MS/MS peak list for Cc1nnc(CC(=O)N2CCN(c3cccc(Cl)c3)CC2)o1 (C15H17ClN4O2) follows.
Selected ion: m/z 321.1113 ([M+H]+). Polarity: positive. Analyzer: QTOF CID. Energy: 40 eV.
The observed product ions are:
125.0350/100% [C5H5N2O2+];
197.0848/65% [C10H14ClN2+];
154.0423/55% [C8H9ClN+];
223.0635/18% [C11H12ClN2O+];
119.0730/14% [C8H9N+];
83.0238/13% [C3H3N2O+];
82.0287/10% [C4H4NO+];
97.0401/10% [C4H5N2O+];
194.0925/9% [C9H12N3O2+]
Ion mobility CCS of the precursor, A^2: 169.6
